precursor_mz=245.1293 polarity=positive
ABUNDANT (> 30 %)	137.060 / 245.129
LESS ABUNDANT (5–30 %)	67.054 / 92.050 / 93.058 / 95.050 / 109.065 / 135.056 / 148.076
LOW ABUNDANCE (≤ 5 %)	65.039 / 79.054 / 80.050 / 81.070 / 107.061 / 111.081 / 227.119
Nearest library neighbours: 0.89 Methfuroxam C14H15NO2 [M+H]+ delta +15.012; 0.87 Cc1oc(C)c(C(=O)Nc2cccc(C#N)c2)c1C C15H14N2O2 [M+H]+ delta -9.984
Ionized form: [M+H]+
Formula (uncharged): C14H16N2O2
In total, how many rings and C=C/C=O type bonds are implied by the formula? 8
Which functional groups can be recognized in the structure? amide, pyridine, furan
Enter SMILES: c1(C)c(C)oc(C)c1C(=O)NCc1cccnc1
Which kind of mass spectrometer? Bruker timsTOF Pro 2
Collision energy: 20/40/60 eV combined
CCS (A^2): 163.7
